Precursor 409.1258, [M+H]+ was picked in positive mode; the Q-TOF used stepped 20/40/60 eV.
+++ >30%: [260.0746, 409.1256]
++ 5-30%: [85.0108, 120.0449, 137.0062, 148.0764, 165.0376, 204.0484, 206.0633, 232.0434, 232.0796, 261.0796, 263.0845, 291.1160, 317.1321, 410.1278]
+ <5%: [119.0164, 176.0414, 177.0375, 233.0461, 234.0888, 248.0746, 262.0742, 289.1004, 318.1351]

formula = C19H24N2O4S2
groups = amide, benzene ring, thiazole
smiles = s1c(-c2ccc(OCC)cc2)nc(CC)c1C(=O)N(C)C1CCS(=O)(=O)C1
